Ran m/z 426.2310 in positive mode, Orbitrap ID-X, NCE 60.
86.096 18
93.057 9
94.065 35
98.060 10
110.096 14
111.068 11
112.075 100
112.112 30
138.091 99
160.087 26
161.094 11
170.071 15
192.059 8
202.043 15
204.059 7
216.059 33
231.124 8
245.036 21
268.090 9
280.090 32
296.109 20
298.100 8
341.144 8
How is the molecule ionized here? [M+H]+. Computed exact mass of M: 425.2249. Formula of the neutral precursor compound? C23H31N5OS. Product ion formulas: 280.090 C16H14N3S+; 216.059 C11H10N3S+; 138.091 C8H12NO+; 112.075 C6H10NO+; 94.065 C6H8N+. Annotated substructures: amide, tertiary amine, benzene ring, piperidine. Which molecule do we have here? 1-[3-(PHENYLSULFANYL)PYRAZIN-2-YL]-N-[2-(PIPERIDIN-1-YL)ETHYL]PIPERIDINE-4-CARBOXAMIDE. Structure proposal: O=C(NCCN1CCCCC1)C1CCN(c2nccnc2Sc2ccccc2)CC1.
